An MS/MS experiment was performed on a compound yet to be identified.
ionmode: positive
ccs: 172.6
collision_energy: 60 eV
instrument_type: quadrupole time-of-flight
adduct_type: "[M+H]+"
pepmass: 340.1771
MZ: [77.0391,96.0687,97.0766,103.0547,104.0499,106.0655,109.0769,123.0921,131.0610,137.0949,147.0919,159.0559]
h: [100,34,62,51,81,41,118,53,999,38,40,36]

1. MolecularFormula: C18H21N5O2
2. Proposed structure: Cc1nn(C)cc1C1OCCC1NC(=O)Cc1ccc2cn[nH]c2c1
3. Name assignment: N-[(2R,3S)-2-(1,3-dimethyl-1H-pyrazol-4-yl)oxolan-3-yl]-2-(1H-indazol-6-yl)acetamide
